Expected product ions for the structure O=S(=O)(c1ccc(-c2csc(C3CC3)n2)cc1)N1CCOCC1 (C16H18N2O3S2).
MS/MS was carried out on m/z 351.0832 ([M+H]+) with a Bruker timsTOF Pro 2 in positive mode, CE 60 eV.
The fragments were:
High (30-100%) | 134.019,201.061
Mid (5-30%) | 200.054 [C12H10NS+],175.046 [C10H9NS+],186.038 [C11H8NS+],90.047
CCS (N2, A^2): 188.8
